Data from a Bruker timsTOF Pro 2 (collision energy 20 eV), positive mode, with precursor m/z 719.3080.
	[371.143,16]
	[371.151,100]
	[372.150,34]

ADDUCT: [2M+Na]+
FORMULA: C20H20N4O2
